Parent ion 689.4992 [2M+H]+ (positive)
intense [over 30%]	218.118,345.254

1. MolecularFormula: C21H32N2O2
2. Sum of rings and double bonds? 7
3. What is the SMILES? CC(C)CCN(C(=O)c1ccc(N2CCC(C(C)O)C2)cc1)C1CC1
4. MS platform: Bruker timsTOF Pro 2
5. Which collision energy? 20/40/60 eV combined
6. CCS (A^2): 279.9
